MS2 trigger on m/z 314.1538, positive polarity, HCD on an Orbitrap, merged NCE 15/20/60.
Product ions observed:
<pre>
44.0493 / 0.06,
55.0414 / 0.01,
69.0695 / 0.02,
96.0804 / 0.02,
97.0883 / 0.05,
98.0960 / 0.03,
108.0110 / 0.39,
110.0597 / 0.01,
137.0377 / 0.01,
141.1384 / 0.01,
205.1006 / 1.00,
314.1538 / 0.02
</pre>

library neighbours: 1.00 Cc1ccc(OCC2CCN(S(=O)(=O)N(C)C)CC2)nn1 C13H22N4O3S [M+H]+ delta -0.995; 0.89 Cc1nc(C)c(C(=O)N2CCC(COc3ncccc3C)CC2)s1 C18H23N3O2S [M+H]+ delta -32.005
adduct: [M+H]+
formula: C14H23N3O3S
precursor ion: C14H24N3O3S+
fragments: 205.1006 C8H17N2O2S+, 108.0110 C2H6NO2S+, 98.0960 C6H12N+, 97.0883 C6H11N+, 44.0493 C2H6N+
smiles: c1(C)cccnc1OCC1CCN(S(=O)(=O)N(C)C)CC1
